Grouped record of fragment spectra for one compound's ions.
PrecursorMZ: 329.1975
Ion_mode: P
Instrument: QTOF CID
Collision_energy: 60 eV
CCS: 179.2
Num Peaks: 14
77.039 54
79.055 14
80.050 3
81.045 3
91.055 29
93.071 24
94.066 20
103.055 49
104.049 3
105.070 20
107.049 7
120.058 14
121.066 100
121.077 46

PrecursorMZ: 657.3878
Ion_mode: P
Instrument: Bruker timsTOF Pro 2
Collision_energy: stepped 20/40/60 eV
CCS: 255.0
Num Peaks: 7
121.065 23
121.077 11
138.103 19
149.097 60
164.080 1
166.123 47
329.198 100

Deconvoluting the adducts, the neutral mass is 328.1902 from 329.1975 as [M+H]+; 328.1903 from 657.3878 as [2M+H]+.
{"formula": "C18H24N4O2", "fragments": "from the [M+H]+ precursor, 121.077 C7H9N2+, 121.066 C8H9O+, 103.055 C8H7+, 91.055 C7H7+, 77.039 C6H5+", "smiles": "CCOc1ccccc1CCNC(=O)NC1CCc2cn[nH]c2C1"}
